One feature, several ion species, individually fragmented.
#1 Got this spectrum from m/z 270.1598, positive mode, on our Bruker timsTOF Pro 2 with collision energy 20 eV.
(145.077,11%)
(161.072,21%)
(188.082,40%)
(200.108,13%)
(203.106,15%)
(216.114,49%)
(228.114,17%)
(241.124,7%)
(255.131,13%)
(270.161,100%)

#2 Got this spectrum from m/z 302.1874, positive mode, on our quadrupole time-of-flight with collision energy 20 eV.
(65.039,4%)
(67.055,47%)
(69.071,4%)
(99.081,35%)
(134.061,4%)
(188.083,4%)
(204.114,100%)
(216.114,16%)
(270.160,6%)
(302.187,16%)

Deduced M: 301.1787 from 270.1598 as [M+H-CH3OH]+; 301.1801 from 302.1874 as [M+H]+.
Q: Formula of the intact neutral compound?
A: C17H23N3O2
Q: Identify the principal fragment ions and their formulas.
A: from the [M+H]+ precursor, 270.160 C16H20N3O+; 216.114 C12H14N3O+; 204.114 C11H14N3O+; 99.081 C6H11O+; 67.055 C5H7+
Q: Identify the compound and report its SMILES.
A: CCc1noc(-c2ccc(C)c(NC(COC)C3CC3)c2)n1
Q: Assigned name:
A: N-(1-cyclopropyl-2-methoxyethyl)-5-(3-ethyl-1,2,4-oxadiazol-5-yl)-2-methylaniline
